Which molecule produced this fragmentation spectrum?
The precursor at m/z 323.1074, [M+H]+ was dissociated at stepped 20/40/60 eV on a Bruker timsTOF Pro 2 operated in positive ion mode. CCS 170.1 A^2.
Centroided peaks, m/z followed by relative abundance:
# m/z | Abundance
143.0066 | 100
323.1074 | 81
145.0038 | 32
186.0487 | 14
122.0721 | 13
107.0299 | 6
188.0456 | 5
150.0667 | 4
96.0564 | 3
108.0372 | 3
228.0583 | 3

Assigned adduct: [M+H]+. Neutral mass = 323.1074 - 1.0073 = 322.1001 Da.
Got 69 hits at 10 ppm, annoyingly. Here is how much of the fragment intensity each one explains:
C15H16ClFN4O +1.4 ppm, 100%
C14H16FN4O2P +2.0 ppm, 100%
C13H15FN6OS -3.4 ppm, 82%
C13H12F2N6O2 +3.5 ppm, 100%
C13H20F2N2OS2 +5.0 ppm, 90%
In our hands C15H16ClFN4O and C13H12F2N6O2 covered the product ions equally; we went with C15H16ClFN4O (+1.4 ppm, RDBE 9).
Main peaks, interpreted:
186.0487 C9H10ClFN+, loss of C6H7N3O
150.0667 C7H8N3O+, loss of C8H9ClFN
143.0066 C7H5ClF+, loss of C8H12N4O
108.0372 C7H5F+, loss of C8H12ClN4O
107.0299 C7H4F+, loss of C8H13ClN4O
On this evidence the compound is N-[(5-chloro-2-fluorophenyl)methyl]-N-methyl-5H,6H,7H,8H-[1,2,4]triazolo[4,3-a]pyridine-6-carboxamide (C15H16ClFN4O), SMILES C1C(C(=O)N(C)Cc2cc(Cl)ccc2F)CCc2nncn21.
The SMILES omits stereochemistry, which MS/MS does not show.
